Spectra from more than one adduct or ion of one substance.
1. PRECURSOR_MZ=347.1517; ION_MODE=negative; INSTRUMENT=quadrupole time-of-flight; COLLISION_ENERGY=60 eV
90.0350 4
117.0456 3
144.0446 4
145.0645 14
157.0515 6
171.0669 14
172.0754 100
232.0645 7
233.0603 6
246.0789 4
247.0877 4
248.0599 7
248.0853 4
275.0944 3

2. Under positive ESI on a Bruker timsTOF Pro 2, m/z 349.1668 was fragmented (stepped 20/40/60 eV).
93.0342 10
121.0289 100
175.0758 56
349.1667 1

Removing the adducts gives 348.1590 from 347.1517 as [M-H]-, 348.1595 from 349.1668 as [M+H]+.
Q: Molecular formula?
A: C20H20N4O2
Q: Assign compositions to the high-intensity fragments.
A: from the [M+H]+ precursor, 175.0758 C11H11O2+; 121.0289 C7H5O2+; 93.0342 C6H5O+
Q: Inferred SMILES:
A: Cc1n[nH]c(-c2ccccc2NC(=O)c2ccc(OCC3CC3)cc2)n1
